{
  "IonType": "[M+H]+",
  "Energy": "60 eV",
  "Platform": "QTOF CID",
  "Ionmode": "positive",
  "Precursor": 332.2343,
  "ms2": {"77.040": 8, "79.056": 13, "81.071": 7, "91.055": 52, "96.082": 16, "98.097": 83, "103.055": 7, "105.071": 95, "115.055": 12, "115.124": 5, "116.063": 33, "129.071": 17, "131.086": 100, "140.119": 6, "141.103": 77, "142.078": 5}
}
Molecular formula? C19H29N3O2. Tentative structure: Cc1ccc(CCCCC(=O)N2CCCCC2CNC(N)=O)cc1.
